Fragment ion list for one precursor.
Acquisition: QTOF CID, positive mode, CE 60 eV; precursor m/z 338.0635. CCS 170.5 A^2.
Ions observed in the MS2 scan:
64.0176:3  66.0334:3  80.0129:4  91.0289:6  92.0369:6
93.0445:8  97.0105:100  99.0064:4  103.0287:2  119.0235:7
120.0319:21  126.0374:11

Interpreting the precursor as [M+H]+ gives M = 338.0635 - 1.0073, i.e. 337.0562 Da.
The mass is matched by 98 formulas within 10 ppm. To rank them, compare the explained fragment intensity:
C11H16FN3O4S2 -1.2 ppm, 100%
C12H9F2N7OS +1.4 ppm, 100%
C9H10F3N7O2S -1.9 ppm, 100%
C14H15N3O3S2 +2.2 ppm, 100%
C11H11ClF3N5O2 +2.6 ppm, 100%
Tied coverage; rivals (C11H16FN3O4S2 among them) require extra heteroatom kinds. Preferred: C14H15N3O3S2, +2.2 ppm, RDBE 9.
Diagnostic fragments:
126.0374 C6H8NS+, loss of C8H8N2O3S
120.0319 C6H4N2O+, loss of C8H12NO2S2
119.0235 C6H3N2O+, loss of C8H13NO2S2
97.0105 C5H5S+, loss of C9H11N3O3S
93.0445 C5H5N2+, loss of C9H11NO3S2
92.0369 C5H4N2+, loss of C9H12NO3S2
91.0289 C5H3N2+, loss of C9H13NO3S2
Answer: C14H15N3O3S2, CCc1noc2ncc(S(=O)(=O)N(C)Cc3ccsc3)cc12
